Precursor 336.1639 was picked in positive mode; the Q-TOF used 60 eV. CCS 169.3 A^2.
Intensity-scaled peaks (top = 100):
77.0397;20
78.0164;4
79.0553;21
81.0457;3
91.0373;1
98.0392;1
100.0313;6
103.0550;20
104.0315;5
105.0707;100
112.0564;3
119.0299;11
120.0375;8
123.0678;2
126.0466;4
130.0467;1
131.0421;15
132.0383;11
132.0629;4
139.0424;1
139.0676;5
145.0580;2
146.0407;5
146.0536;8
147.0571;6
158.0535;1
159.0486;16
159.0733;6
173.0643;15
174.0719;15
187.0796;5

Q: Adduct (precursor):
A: [M+H]+
Q: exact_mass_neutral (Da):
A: 335.1558
Q: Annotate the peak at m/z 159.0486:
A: C5H5F2N4+
Q: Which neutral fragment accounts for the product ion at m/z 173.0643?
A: C10H13NO
Q: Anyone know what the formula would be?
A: C16H19F2N5O
Q: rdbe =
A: 9
Q: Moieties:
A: amide; tertiary amine; benzene ring
Q: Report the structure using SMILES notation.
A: Cc1cccc(CNC(=O)CN2CCn3c(nnc3C(F)F)C2)c1
